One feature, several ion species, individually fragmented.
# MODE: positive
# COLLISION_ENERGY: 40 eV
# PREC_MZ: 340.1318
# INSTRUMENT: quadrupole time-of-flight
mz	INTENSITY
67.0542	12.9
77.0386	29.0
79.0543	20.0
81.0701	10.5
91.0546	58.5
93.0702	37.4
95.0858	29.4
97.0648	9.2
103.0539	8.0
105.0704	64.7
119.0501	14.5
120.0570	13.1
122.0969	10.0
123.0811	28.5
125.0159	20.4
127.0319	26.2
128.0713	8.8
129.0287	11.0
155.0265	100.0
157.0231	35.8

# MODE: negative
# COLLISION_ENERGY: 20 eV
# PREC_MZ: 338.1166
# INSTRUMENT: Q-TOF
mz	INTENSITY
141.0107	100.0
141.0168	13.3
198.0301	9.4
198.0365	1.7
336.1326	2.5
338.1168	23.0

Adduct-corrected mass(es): 339.1245 from 340.1318 as [M+H]+, 339.1239 from 338.1166 as [M-H]-.
{"formula": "C17H22ClNO4", "fragments": "from the [M+H]+ precursor, 155.0265 C8H8ClO+; 105.0704 C8H9+; 95.0858 C7H11+; 93.0702 C7H9+; 91.0546 C7H7+", "smiles": "Cc1ccc(Cl)c(OCC(=O)NC2CC(O)C23CCOCC3)c1"}
